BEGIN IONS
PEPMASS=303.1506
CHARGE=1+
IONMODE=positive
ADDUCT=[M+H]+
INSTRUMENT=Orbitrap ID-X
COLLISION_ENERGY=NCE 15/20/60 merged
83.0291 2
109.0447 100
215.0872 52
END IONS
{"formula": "C17H19FN2O2", "class": "Amino acids, peptides, and analogues", "groups": "amide; secondary amine; benzene ring; aryl fluoride", "smiles": "CC(NCc1ccc(OCc2cccc(F)c2)cc1)C(N)=O", "name": "Safinamide"}
